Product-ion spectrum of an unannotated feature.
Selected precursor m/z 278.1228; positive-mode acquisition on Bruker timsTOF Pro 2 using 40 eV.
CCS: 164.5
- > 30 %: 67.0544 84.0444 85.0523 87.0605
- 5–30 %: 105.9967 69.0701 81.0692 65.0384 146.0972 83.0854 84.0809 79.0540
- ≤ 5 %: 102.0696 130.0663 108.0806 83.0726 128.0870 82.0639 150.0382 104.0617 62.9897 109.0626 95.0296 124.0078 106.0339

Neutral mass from [M+H]+: 278.1228 - 1.0073 = 277.1155 Da.
Neutral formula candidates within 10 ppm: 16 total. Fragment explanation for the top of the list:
C10H14F3N5O +1.7 ppm, 100%
C12H20FNO3S +2.6 ppm, 100%
C13H13F2N5 +5.9 ppm, 95%
C10H17F2N5S -6.3 ppm, 95%
Equally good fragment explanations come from C12H20FNO3S and C10H14F3N5O. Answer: C12H20FNO3S, with +2.6 ppm error and RDBE 3.
Product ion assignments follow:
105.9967 C2H4NO2S+, loss of C10H17FO
87.0605 C5H8F+, loss of C7H13NO3S
85.0523 C4H7NO+, loss of C8H14FO2S
84.0444 C4H6NO+, loss of C8H15FO2S
69.0701 C5H9+, loss of C7H12FNO3S
67.0544 C5H7+, loss of C7H14FNO3S
65.0384 C5H5+, loss of C7H16FNO3S
Give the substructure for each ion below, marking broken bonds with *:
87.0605 *C1CC(CF)C1
69.0701 *C1CCCC1
67.0544 *C1CCCC1
65.0384 *CC1CC(*)C1
Identified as C(C(=O)NC1CC(CF)C1)S(=O)(=O)C1CCCC1 (molecular formula C12H20FNO3S).
